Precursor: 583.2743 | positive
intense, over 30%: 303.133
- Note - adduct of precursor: [2M+Na]+
- Molecular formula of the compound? C14H20N2O4
- What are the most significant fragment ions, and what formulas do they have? 303.133 C14H20N2NaO4+
- Double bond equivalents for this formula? 6
- MS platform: Bruker timsTOF Pro 2
- CE: 20 eV
- CCS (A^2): 220.9
